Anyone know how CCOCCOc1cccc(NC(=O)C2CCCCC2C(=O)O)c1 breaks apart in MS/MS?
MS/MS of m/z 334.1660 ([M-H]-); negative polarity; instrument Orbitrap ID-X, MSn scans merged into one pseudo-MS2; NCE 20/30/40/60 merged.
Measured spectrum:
Abundant (>30%):
316.1550; 290.1759; 134.0247; 109.0659; 107.0376
Less abundant (5-30%):
288.1603; 180.1028; 41.9984
